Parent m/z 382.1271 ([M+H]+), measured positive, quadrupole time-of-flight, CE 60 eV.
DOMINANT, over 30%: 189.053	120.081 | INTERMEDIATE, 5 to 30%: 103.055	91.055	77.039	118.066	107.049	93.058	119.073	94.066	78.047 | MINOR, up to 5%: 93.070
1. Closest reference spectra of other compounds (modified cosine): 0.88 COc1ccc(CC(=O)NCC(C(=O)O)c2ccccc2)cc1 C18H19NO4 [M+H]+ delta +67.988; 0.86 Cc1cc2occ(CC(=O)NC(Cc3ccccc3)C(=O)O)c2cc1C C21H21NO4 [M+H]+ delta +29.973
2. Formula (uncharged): C19H18F3NO4
3. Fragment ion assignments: 189.053 C9H8F3O+; 120.081 C8H10N+; 103.055 C8H7+
4. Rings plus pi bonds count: 10
5. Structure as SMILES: CC(C(=O)O)c1cccc(NC(=O)Cc2cccc(OCC(F)(F)F)c2)c1
